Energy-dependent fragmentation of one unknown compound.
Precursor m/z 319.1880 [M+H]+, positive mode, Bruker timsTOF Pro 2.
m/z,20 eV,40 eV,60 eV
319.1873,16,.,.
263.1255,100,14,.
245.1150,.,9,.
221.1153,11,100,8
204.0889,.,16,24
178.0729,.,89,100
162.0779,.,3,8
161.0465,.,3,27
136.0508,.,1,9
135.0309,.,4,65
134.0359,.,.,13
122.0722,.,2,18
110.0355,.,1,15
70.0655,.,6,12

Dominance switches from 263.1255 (C11H15N6O2+) to 178.0729 (C7H8N5O+) across the collision energy range.
Fragments: 263.1255 C11H15N6O2+, 221.1153 C9H13N6O+, 204.0889 C9H10N5O+, 178.0729 C7H8N5O+, 161.0465 C7H5N4O+, 135.0309 C5H3N4O+, 70.0655 C4H8N+
Formula: C15H22N6O2
Smiles: CC(=O)N1CCN(c2nc3c(cnn3C(C)(C)C)c(=O)[nH]2)CC1
